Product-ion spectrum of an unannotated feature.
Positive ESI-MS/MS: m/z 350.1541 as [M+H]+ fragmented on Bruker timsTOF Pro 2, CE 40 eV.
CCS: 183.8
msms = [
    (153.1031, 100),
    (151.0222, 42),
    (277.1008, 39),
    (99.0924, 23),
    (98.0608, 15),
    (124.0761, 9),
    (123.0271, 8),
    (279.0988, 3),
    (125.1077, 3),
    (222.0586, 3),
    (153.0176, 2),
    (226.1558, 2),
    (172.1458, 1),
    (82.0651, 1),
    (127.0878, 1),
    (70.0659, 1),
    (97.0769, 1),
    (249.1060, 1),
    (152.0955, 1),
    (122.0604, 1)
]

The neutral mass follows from [M+H]+ as 350.1541 - 1.0073 = 349.1468 Da.
Formula: C17H23N3O3S, +2.3 ppm, RDBE 8 (one of 60 candidates at 10 ppm).
Top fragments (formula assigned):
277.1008 C14H17N2O2S+, loss of C3H7NO
153.1031 C8H13N2O+, loss of C9H11NO2S
151.0222 C8H7OS+, loss of C9H17N3O2
124.0761 C7H10NO+, loss of C10H14N2O2S
123.0271 C7H7S+, loss of C10H17N3O3
99.0924 C5H11N2+, loss of C12H13NO3S
98.0608 C5H8NO+, loss of C12H16N2O2S
Substructures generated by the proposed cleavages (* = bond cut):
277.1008 *CN1CCN(C(=O)C2CSc3ccccc3O2)CC1
151.0222 *C1CSc2ccccc2O1
123.0271 *CSc1ccccc1*
99.0924 *CN1CCN(*)CC1
Output: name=2-[4-(2,3-dihydro-1,4-benzoxathiine-2-carbonyl)piperazin-1-yl]-N,N-dimethylacetamide; formula=C17H23N3O3S; smiles=CN(C)C(=O)CN1CCN(C(=O)C2CSc3ccccc3O2)CC1
